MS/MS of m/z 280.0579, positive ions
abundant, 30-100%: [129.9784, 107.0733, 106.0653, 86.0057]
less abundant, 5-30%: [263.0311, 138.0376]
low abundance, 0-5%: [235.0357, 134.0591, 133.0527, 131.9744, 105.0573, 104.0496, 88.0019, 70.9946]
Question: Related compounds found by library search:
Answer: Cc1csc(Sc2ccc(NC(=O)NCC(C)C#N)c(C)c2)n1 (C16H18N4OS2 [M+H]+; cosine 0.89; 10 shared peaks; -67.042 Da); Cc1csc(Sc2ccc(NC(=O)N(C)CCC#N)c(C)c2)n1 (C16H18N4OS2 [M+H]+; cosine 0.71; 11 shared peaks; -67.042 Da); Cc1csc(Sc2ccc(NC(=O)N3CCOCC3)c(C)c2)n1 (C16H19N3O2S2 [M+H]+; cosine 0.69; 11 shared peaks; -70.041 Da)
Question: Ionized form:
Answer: [M+H]+
Question: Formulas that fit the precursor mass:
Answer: C12H13N3OS2 (+2.2 ppm), C8H13N3O6S (-6.7 ppm), C20H6FN (+7.9 ppm); 47 CHNOPSFCl formulas within 10 ppm
Question: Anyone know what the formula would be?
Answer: C12H13N3OS2
Question: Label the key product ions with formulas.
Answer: 263.0311 C12H11N2OS2+, 129.9784 C4H4NS2+, 107.0733 C7H9N+, 106.0653 C7H8N+, 86.0057 C3H4NS+
Question: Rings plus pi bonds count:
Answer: 8
Question: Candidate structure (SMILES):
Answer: Cc1csc(Sc2ccc(NC(N)=O)c(C)c2)n1
Question: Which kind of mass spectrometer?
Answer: Bruker timsTOF Pro 2
Question: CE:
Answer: 40 eV
Question: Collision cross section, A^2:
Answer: 162.9
